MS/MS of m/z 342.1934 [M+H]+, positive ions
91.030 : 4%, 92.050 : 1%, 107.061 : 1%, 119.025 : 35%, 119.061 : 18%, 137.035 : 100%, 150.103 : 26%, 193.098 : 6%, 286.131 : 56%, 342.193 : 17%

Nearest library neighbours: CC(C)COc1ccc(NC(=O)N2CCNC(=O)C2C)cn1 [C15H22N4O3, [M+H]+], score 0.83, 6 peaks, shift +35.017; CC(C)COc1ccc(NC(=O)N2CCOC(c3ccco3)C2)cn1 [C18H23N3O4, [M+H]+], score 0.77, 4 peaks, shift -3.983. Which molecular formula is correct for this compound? C18H23N5O2. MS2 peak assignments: 286.131 C14H16N5O2+; 137.035 C6H5N2O2+; 119.025 C6H3N2O+. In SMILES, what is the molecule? n1cc(NC(=O)N(C)Cc2cnn(CC#C)c2)ccc1OCC(C)C. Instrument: Bruker timsTOF Pro 2. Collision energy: stepped 20/40/60 eV. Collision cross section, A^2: 190.7.
